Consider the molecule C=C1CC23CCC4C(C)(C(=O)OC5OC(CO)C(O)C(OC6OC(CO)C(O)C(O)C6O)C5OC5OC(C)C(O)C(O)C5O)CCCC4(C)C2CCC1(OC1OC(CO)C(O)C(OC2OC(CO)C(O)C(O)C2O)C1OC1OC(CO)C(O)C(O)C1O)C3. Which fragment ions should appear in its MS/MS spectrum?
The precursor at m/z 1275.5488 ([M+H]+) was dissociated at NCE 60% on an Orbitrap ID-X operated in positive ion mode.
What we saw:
97.0279 18 C5H5O2+
85.0279 100 C4H5O2+
83.0487 22 C5H7O+
71.0487 38 C4H7O+
69.0334 11 C4H5O+
